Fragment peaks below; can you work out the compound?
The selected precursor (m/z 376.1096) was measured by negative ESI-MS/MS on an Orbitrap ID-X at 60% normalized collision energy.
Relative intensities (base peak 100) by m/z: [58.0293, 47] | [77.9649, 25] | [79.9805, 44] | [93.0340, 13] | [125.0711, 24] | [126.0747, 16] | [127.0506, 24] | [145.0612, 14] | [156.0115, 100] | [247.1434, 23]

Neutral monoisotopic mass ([M+Cl]-): 376.1096 - 34.9694 = 341.1402 Da
The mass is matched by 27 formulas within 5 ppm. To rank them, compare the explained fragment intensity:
C9H24N7O3PS +0.9 ppm, 95%
C15H23N3O4S -2.1 ppm, 95%
C14H26F2NO2PS +3.5 ppm, 74%
C13H17F2N7O2 -2.9 ppm, 70%
C10H24ClN7O2S +0.4 ppm, 57%
Parsimony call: C15H23N3O4S (-2.1 ppm, RDBE 6) beats C9H24N7O3PS, which covers the fragments equally but needs more heteroatom kinds.
The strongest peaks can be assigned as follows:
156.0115 C6H6NO2S-, loss of C9H17ClN2O2
125.0711 C6H9N2O-, loss of C9H14ClNO3S
79.9805 H2NO2S-, loss of C15H21ClN2O2
77.9649 NO2S-, loss of C15H23ClN2O2
58.0293 C2H4NO-, loss of C13H19ClN2O3S
What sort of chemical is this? Benzenesulfonamides
Record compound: Levosulpiride [C15H23N3O4S] CCN1CCCC1CNC(=O)c1cc(S(N)(=O)=O)ccc1OC
Stereochemistry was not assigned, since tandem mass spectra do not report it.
